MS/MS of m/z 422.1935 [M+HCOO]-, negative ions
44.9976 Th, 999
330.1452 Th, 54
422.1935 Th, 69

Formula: C19H27N3O5
Fragments: 330.1452 C17H20N3O4-; 44.9976 CHO2-
Smiles: CCOC(=O)CCNC(=O)NCC1CC(=O)N(c2ccc(OCC)cc2)C1
Instrument: Orbitrap ID-X
Collision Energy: NCE 15/20/60 merged
